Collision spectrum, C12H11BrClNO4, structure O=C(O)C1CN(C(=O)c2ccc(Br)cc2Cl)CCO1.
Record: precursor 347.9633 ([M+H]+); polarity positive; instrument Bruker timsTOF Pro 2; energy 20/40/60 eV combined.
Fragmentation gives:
S > 30 %: 216.906 [C7H3BrClO+]. M 5–30 %: 109.993 [C6H3Cl+], 188.911 [C6H3BrCl+], 347.964 [C12H12BrClNO4+].
CCS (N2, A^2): 163.3
